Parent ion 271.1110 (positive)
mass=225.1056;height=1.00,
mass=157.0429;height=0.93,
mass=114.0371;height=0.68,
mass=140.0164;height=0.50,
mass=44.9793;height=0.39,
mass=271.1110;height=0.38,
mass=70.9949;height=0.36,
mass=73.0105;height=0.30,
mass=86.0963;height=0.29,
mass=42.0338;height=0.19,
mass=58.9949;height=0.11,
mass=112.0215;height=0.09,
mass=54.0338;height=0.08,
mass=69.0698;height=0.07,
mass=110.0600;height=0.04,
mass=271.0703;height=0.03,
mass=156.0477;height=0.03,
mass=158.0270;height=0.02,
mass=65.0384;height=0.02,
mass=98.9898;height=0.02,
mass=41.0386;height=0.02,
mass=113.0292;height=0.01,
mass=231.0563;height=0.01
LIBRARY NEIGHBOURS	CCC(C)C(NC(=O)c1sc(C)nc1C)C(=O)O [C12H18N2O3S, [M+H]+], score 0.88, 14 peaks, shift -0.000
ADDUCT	[M+H]+
NEUTRAL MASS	270.1038
FORMULA	C12H18N2O3S
FRAGMENTS	225.1056 C11H17N2OS+; 157.0429 C6H9N2OS+; 114.0371 C5H8NS+
NEUTRAL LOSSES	CH2O2 (formic acid (or H2O + CO)) to 225.1056
RDBE	5
GROUPS	carboxylic acid, amide, thiazole
SMILES	Cc1nc(C)c(C(=O)NC(C)(C(=O)O)C(C)C)s1
INSTRUMENT	Orbitrap ID-X, MSn scans merged into one pseudo-MS2
COLLISION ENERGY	stepped or merged NCE 20/30/40/45/60
